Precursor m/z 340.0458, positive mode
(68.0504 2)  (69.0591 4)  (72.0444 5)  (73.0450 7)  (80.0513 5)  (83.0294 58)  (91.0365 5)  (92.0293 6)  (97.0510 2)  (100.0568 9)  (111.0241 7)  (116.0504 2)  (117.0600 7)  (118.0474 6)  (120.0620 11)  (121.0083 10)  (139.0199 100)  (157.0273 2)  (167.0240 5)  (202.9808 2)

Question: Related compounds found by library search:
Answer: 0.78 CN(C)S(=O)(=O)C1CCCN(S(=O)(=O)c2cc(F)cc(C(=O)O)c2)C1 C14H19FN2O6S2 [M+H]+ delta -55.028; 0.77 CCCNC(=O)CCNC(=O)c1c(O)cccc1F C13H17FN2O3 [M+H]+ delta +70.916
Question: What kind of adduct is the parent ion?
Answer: [M+H]+
Question: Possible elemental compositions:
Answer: C12H12F3NO5S (-0.9 ppm), C14H10FNO8 (-1.5 ppm), C11H11F2NO9 (-4.9 ppm), C10H15ClF4NO3P (-8.5 ppm), C9H16ClF2NO6S (+8.9 ppm); 106 CHNOPSFCl formulas within 10 ppm
Question: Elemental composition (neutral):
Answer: C12H12F3NO5S
Question: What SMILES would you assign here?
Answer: O=C(O)c1ccc(S(=O)(=O)N2CCC(O)C(F)(F)C2)cc1F
Question: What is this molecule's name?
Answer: 4-[(3,3-difluoro-4-hydroxypiperidin-1-yl)sulfonyl]-2-fluorobenzoic acid
Question: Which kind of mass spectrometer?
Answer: Bruker timsTOF Pro 2
Question: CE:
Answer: 40 eV
Question: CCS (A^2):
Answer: 167.9
